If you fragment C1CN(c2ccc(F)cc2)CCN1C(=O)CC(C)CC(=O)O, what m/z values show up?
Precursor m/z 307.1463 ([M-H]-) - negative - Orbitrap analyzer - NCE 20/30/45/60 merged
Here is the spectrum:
HIGH | 83.0497 [C5H7O-] 127.0396 [C6H7O3-] 307.1463 [C16H20FN2O3-]
MID | 41.0028 [C2HO-] 59.0133 [C2H3O2-] 179.0983 [C10H12FN2-]
LOW | 85.0289 [C4H5O2-] 136.0561 [C8H7FN-]
